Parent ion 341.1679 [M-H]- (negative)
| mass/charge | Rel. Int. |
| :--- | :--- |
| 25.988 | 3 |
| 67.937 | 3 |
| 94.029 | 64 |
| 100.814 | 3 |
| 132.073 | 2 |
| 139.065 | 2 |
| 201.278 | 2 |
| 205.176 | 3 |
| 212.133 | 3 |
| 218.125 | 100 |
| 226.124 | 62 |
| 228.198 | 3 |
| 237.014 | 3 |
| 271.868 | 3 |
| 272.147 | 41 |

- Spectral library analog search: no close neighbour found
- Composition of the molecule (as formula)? C17H24F2N2O3
- Assign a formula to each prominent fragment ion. 94.029 C5H4NO-
- List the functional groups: amide; alcohol; benzene ring
- Any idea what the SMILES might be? CC(C)(C)c1ccc(C(=O)NCC(=O)NC(CCO)C(F)F)cc1
- MS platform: Bruker timsTOF Pro 2
- Which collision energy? 40 eV
- CCS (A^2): 207.7
